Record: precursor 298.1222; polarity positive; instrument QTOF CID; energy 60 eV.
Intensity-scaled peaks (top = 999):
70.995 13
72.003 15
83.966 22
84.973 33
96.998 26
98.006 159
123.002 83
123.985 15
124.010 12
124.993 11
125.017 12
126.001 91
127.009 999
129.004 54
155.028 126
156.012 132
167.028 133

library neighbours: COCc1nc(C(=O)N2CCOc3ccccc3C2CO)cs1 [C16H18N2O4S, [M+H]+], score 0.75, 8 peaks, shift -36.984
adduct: [M+H]+
candidate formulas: C13H19N3O3S (+0.7 ppm), C16H15F4N (+2.9 ppm), C10H17F2N3O5 (+4.4 ppm), C18H16FNO2 (-5.3 ppm); 33 CHNOPSFCl formulas within 10 ppm
formula: C13H19N3O3S
fragments: 167.028 C7H7N2OS+; 127.009 C5H5NOS+; 98.006 C4H4NS+
smiles: COCc1nc(C(=O)N2CCNC(=O)C2C(C)C)cs1
name: 4-[2-(methoxymethyl)-1,3-thiazole-4-carbonyl]-3-(propan-2-yl)piperazin-2-one
